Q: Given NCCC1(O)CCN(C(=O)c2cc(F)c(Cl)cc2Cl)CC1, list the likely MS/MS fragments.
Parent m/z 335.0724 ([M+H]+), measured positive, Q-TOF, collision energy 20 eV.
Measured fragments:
|ProductMz|int (%)|
|:-:|:-:|
|288.036|100|
|317.062|17|
|219.973|9|
|190.947|6|
